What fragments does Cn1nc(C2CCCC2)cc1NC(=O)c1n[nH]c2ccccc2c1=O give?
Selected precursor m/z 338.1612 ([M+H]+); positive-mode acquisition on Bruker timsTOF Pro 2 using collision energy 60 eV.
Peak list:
[89.039, 0.16]
[90.034, 0.58] C6H4N+
[92.050, 0.06] C6H6N+
[98.072, 0.23] C4H8N3+
[117.045, 0.39] C7H5N2+
[119.037, 0.06]
[124.051, 0.34] C5H6N3O+
[145.040, 1.00] C8H5N2O+
[147.056, 0.06] C8H7N2O+
[166.135, 0.06] C9H16N3+
[173.035, 0.06] C9H5N2O2+
[192.114, 0.10] C10H14N3O+
Collision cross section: 185.8
